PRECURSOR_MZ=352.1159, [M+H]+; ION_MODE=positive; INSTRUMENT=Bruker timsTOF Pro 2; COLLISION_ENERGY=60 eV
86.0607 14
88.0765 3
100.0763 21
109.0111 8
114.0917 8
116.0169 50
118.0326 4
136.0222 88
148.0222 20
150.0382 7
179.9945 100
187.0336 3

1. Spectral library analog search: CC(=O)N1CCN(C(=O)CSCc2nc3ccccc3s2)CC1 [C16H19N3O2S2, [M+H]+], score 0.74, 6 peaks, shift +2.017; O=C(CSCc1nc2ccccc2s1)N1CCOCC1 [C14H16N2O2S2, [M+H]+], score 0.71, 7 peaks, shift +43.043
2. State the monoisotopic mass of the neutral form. 351.1075
3. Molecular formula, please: C16H21N3O2S2
4. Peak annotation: 179.9945 C8H6NS2+, 148.0222 C8H6NS+, 136.0222 C7H6NS+, 116.0169 C4H6NOS+, 100.0763 C5H10NO+
5. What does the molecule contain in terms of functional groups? amide; tertiary amine; thioether; benzene ring; morpholine; thiazole
6. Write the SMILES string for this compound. O=C(CSCc1nc2ccccc2s1)NCCN1CCOCC1
